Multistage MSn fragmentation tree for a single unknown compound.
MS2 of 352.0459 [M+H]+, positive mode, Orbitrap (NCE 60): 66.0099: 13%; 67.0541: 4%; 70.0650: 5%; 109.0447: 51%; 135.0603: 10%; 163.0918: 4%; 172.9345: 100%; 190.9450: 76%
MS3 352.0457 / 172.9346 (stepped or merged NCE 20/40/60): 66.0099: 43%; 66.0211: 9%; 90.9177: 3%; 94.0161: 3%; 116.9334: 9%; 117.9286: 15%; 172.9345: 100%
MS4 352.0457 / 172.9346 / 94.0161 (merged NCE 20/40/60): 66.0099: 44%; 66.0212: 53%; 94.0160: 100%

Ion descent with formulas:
C15H16BrFN3O+, minus C11H14FN gives C4H2BrN2O+, minus Br gives C4H2N2O+
formula: C15H15BrFN3O
smiles: C1CC(Cc2cccc(F)c2)N(C(=O)c2[nH]ncc2Br)C1
